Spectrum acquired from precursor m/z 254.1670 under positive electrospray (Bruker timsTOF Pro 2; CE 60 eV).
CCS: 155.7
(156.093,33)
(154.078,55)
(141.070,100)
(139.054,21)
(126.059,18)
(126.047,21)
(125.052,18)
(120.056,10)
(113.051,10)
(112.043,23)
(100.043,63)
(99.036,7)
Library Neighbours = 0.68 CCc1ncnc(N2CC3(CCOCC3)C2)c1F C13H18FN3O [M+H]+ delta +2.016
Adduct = [M+H]+
Candidate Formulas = C13H20FN3O (+2.7 ppm), C12H25ClFNO (-4.5 ppm), C13H23N3S (-6.1 ppm), C6H17F2N9 (+8.8 ppm); 9 CHNOPSFCl formulas within 10 ppm
Formula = C13H20FN3O
Fragments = 156.093 C7H11FN3+; 154.078 C7H9FN3+; 126.047 C5H5FN3+; 125.052 C6H6FN2+; 112.043 C5H5FN2+
Name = 6-ethyl-5-fluoro-N-methyl-N-[(oxan-2-yl)methyl]pyrimidin-4-amine
Smiles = CCc1ncnc(N(C)CC2CCCCO2)c1F
